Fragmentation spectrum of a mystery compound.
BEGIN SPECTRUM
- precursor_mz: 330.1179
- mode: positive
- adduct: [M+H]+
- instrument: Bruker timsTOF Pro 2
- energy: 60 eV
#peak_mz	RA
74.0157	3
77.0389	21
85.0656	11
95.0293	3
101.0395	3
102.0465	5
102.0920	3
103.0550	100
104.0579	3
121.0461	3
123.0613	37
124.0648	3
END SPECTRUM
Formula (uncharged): C15H20FNO4S
Can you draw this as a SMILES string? c1cc(F)cc(C(C)S(=O)(=O)CC(=O)NCC2CCCO2)c1
